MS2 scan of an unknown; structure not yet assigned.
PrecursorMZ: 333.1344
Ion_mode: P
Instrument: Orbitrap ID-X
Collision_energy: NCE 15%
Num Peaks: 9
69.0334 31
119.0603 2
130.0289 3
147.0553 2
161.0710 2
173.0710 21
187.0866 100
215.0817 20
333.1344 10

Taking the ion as [M+H]+, the neutral mass is 333.1344 - 1.0073 = 332.1271 Da.
Accurate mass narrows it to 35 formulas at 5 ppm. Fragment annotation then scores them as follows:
C9H14F2N10O2 +0.6 ppm, 100%
C19H16N4O2 -0.6 ppm, 100%
C10H18FN8O2P -0.9 ppm, 100%
C16H17FN4O3 -4.0 ppm, 100%
C8H19ClF2N8O2 -4.9 ppm, 96%
Rather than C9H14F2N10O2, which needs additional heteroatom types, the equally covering C19H16N4O2 is selected (-0.6 ppm, RDBE 14).
Identify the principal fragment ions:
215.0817 C12H11N2O2+, loss of C7H6N2
187.0866 C11H11N2O+, loss of C8H6N2O
173.0710 C10H9N2O+, loss of C9H8N2O
69.0334 C4H5O+, loss of C15H12N4O
Annotation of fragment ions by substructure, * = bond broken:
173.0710 *C(C)NC(=O)c1cccc(C#N)c1
The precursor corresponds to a C19H16N4O2 species with structure CC(Cc1nc(-c2ccccc2)no1)NC(=O)c1cccc(C#N)c1.
